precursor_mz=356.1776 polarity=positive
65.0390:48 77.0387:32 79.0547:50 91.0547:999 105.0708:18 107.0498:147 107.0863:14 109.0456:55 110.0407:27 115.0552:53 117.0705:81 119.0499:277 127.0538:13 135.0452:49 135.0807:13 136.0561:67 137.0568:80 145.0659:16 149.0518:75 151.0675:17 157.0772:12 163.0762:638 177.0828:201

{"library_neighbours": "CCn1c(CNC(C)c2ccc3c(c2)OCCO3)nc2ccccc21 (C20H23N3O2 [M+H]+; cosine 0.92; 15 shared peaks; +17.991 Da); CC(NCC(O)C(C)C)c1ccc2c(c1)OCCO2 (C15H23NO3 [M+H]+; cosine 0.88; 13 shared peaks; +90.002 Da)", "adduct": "[M+H]+", "formula": "C20H22FN3O2", "fragments": "177.0828 C10H10FN2+, 163.0762 C10H11O2+, 149.0518 C8H6FN2+, 109.0456 C7H6F+, 91.0547 C7H7+", "groups": "secondary amine, benzene ring, imidazole, aryl fluoride", "name": "[1-(2,3-dihydro-1,4-benzodioxin-6-yl)ethyl][(1-ethyl-4-fluoro-1H-1,3-benzodiazol-2-yl)methyl]amine", "smiles": "CCn1c(CNC(C)c2ccc3c(c2)OCCO3)nc2c(F)cccc21", "instrument": "Bruker timsTOF Pro 2", "collision_energy": "60 eV", "ccs": "174.5"}
